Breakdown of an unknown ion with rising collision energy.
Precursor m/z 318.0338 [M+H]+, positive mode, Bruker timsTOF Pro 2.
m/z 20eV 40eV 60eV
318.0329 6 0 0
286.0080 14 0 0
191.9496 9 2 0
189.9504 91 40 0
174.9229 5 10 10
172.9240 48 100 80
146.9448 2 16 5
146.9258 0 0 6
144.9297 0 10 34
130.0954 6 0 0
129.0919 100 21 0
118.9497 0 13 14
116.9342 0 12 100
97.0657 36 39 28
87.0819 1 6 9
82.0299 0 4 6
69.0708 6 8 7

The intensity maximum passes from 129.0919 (C7H13O2+) at low energy to 116.9342 (C3H2Br+) at high energy.
Give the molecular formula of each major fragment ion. 286.0080 C11H13BrNO3+, 189.9504 C5H5BrNO2+, 172.9240 C5H2BrO2+, 146.9448 C4H4BrO+, 144.9297 C4H2BrO+, 129.0919 C7H13O2+, 118.9497 C3H4Br+, 116.9342 C3H2Br+
Molecular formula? C12H16BrNO4
Which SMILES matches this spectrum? COC(=O)CCC(C)(C)NC(=O)c1coc(Br)c1
Putative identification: methyl 4-[(5-bromofuran-3-yl)formamido]-4-methylpentanoate
